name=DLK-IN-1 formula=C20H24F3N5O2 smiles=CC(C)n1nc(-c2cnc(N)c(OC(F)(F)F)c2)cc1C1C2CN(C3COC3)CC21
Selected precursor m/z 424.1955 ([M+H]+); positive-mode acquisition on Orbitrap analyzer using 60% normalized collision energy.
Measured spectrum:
56.0493 <1.00>
86.0598 <0.30>
257.0649 <0.16>
285.0966 <0.28>
297.0968 <0.19>
309.0967 <0.17>
327.1435 <0.19>
394.1861 <0.20>
